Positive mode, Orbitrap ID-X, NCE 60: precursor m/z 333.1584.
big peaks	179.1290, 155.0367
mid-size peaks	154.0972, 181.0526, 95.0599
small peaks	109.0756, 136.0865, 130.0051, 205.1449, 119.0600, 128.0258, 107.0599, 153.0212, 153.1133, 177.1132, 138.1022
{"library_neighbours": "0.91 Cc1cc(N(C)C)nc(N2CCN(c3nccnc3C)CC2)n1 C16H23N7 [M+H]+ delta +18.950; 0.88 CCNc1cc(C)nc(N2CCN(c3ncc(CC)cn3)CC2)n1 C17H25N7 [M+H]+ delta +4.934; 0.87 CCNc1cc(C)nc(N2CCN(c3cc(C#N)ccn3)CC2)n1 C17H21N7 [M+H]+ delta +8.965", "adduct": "[M+H]+", "neutral_mass": "332.1516", "candidate_formulas": "C11H26F2N4OS2 (-1.5 ppm), C16H21ClN6 (-1.5 ppm), C17H16N8 (+4.0 ppm), C12H22FN6O2P (-4.4 ppm); 24 CHNOPSFCl formulas within 5 ppm", "formula": "C16H21ClN6", "fragments": "205.1449 C11H17N4+, 181.0526 C9H10ClN2+, 179.1290 C9H15N4+, 155.0367 C7H8ClN2+, 136.0865 C7H10N3+, 119.0600 C7H7N2+, 95.0599 C5H7N2+", "smiles": "Cc1cc(N(C)C)nc(N2CCN(c3ccc(Cl)cn3)CC2)n1"}
